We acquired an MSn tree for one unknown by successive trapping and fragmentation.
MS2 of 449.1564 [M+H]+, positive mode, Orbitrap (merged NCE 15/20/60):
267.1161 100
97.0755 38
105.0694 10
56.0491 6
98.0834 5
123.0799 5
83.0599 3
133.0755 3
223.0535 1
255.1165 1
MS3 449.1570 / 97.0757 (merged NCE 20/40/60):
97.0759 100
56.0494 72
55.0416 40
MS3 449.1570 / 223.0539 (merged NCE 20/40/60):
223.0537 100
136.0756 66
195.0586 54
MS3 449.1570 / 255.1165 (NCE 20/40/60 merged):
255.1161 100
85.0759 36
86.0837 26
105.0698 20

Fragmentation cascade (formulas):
C20H23F2N6O2S+, minus C15H14F2N4O2S gives C5H9N2+
Neutral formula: C20H22F2N6O2S. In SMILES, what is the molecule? Cc1ccc(S(=O)(=O)N2CCN(Cc3nnnn3-c3ccc(F)c(F)c3)CC2)c(C)c1.
